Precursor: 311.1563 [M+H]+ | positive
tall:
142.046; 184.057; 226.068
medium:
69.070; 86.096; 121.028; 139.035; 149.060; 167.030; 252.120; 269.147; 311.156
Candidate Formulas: C10H22N4O7 (+0.6 ppm), C16H20F2N2O2 (-0.8 ppm), C19H19FN2O (+2.8 ppm), C9H17F3N8O (+4.1 ppm), C19H22N2S (-4.3 ppm); 17 CHNOPSFCl formulas within 5 ppm
Formula: C16H20F2N2O2
Smiles: CC(=O)NC(CC(=O)NC1CCCC1)c1c(F)cccc1F
Instrument: Orbitrap ID-X
Collision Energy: NCE 20/30/60 merged
